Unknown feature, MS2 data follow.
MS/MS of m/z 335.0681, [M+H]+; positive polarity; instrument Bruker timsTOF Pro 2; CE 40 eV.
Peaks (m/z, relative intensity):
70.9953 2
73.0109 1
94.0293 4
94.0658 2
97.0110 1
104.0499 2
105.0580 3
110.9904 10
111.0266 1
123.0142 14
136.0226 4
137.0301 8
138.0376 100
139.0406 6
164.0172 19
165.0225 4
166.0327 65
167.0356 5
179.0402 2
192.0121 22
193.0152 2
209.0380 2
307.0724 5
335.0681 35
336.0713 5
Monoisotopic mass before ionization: 334.0599. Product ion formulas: 307.0724 C12H14F3N2O2S+, 166.0327 C8H8NOS+, 138.0376 C7H8NS+, 110.9904 C5H3OS+. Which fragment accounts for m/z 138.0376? C7H8NS+. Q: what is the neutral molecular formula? C13H13F3N2O3S. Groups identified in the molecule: amide; alcohol; furan; thiazole; trifluoromethyl. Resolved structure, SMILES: Cc1sc(-c2ccco2)nc1C(=O)NCCC(O)C(F)(F)F.
